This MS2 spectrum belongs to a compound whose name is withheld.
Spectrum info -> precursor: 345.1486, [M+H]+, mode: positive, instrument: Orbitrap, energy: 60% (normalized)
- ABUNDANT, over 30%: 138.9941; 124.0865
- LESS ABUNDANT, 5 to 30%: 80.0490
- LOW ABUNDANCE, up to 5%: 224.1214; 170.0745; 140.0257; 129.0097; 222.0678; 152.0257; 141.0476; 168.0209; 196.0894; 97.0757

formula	C18H21ClN4O
smiles	Cc1cc(N(C)C2CCN(C(=O)c3cccc(Cl)c3)CC2)ncn1
